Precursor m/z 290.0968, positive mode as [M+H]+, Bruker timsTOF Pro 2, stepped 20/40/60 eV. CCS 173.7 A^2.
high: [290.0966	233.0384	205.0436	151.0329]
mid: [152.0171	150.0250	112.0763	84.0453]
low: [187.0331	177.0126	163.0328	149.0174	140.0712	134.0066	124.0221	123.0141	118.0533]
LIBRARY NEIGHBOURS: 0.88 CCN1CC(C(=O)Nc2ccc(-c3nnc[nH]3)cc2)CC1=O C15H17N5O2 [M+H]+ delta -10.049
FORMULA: C14H15N3O2S
PRECURSOR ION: C14H16N3O2S+
FRAGMENTS: 233.0384 C11H9N2O2S+, 205.0436 C10H9N2OS+, 151.0329 C7H7N2S+, 112.0763 C6H10NO+, 84.0453 C4H6NO+
GROUPS: amide, lactam, benzene ring, thiazole
SMILES: CCN1CC(C(=O)Nc2ccc3scnc3c2)CC1=O
